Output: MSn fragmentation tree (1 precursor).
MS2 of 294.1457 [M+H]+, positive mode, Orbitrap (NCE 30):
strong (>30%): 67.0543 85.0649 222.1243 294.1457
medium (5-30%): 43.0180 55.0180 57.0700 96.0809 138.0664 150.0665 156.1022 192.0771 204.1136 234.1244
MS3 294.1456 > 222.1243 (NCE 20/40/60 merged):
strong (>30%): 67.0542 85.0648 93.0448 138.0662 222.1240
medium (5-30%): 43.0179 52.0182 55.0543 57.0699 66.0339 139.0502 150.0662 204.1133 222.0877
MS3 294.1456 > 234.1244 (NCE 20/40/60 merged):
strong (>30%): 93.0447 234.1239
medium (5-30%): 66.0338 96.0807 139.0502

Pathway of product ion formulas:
C14H20N3O4+ -(C3H4O2)-> C11H16N3O2+
C14H20N3O4+ -(C2H4O2)-> C12H16N3O2+
Identify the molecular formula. C14H19N3O4
Inferred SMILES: Cc1cc(C(=O)N(CCC(=O)O)CC2CCCO2)ncn1
